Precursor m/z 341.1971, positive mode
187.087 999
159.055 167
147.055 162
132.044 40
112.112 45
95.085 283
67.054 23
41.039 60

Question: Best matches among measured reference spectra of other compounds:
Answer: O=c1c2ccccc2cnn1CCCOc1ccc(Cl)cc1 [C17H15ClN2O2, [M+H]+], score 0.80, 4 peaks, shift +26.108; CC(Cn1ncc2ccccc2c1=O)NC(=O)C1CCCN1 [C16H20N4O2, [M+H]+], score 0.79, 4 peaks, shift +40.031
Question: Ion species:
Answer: [M+H]+
Question: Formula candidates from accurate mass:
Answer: C15H29FO7 (+0.3 ppm), C19H24N4O2 (-0.3 ppm), C16H28ClF3N2 (+1.5 ppm), C16H33FO2S2 (-2.3 ppm), C14H27F3N4S (-3.0 ppm); 18 CHNOPSFCl formulas within 5 ppm
Question: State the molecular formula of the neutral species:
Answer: C19H24N4O2
Question: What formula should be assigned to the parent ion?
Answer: C19H25N4O2+
Question: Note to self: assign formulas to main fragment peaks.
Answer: 187.087 C11H11N2O+, 159.055 C9H7N2O+, 147.055 C8H7N2O+, 95.085 C7H11+, 41.039 C3H5+
Question: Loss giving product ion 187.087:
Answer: C8H14N2O
Question: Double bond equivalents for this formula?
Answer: 10
Question: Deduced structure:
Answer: CC(Cn1ncc2ccccc2c1=O)NC(=O)NC1CC2CCC1C2
Question: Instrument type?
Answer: Orbitrap ID-X
Question: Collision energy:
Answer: NCE 60
